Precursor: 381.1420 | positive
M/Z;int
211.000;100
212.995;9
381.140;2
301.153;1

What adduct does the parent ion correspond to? [M+H]+. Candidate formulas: C14H25FN4O3S2 (-1.3 ppm), C17H24N4O2S2 (+1.7 ppm), C11H22Cl2N10O (-2.1 ppm), C27H18F2 (-7.7 ppm); 128 CHNOPSFCl formulas within 10 ppm. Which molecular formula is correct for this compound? C17H24N4O2S2. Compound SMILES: CN(C)c1nc2sc(C(=O)NC3CCC(=O)NC3C(C)(C)C)cc2s1. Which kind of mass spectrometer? Bruker timsTOF Pro 2. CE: 20 eV. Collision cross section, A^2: 199.4.
